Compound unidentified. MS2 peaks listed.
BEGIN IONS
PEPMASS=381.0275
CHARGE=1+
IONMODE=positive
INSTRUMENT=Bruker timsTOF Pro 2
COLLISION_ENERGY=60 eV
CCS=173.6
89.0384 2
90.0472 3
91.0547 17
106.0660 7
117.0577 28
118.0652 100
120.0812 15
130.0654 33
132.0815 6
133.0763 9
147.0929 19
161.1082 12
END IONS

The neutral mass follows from [M+H]+ as 381.0275 - 1.0073 = 380.0202 Da.
Allowing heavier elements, C16H17BrN2O2S fits at +2.1 ppm (RDBE 9).
Observed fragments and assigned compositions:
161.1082 C10H13N2+, loss of C6H5BrO2S
147.0929 C9H11N2+, loss of C7H7BrO2S
133.0763 C8H9N2+, loss of C8H9BrO2S
130.0654 C9H8N+, loss of C7H10BrNO2S
120.0812 C8H10N+, loss of C8H8BrNO2S
118.0652 C8H8N+, loss of C8H10BrNO2S
117.0577 C8H7N+, loss of C8H11BrNO2S
106.0660 C7H8N+, loss of C9H10BrNO2S
91.0547 C7H7+, loss of C9H11BrN2O2S; benzyl/tropylium
Substructure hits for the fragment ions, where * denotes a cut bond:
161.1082 *N1CCN(C)Cc2ccccc21
147.0929 *N1CCN(*)c2ccccc2C1
130.0654 *CN(C)Cc1ccccc1*
120.0812 *c1ccccc1CN(*)C
Output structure CN1CCN(S(=O)(=O)c2cccc(Br)c2)c2ccccc2C1, formula C16H17BrN2O2S.
